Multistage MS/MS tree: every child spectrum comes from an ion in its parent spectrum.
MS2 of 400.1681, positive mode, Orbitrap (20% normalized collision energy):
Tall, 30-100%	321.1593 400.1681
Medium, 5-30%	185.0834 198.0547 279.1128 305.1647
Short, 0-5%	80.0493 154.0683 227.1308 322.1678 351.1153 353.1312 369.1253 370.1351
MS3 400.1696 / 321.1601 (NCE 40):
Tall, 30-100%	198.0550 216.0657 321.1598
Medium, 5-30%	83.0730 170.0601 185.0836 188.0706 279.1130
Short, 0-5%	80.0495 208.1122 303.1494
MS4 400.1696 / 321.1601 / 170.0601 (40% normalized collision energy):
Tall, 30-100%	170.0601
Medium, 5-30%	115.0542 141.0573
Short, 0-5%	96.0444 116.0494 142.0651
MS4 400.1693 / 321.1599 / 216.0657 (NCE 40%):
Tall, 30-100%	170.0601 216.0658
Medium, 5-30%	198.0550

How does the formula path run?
C21H26N3O3S+, minus CH5NOS gives C20H21N2O2+, minus C9H13NO gives C11H8NO+
- What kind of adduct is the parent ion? [M+H]+
- Proposed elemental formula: C21H25N3O3S
- Elucidated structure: CN=S1(=O)CCCC2(CCCN2C(=O)c2cccc(Oc3ccccn3)c2)C1
- Compound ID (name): 7-(methylimino)-1-[3-(pyridin-2-yloxy)benzoyl]-7lambda6-thia-1-azaspiro[4.5]decan-7-one
